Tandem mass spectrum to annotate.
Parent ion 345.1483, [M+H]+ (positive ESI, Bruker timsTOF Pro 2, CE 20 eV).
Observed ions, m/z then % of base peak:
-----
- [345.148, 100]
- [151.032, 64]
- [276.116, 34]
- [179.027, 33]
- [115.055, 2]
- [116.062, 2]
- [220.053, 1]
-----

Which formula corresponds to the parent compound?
C18H21ClN4O
Groups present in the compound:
amide; benzene ring; piperidine; aryl chloride
Candidate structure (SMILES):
C(=O)(N1CCCC(Cn2cncn2)C1)C1(c2ccc(Cl)cc2)CC1
Known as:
1-[1-(4-chlorophenyl)cyclopropanecarbonyl]-3-[(1H-1,2,4-triazol-1-yl)methyl]piperidine
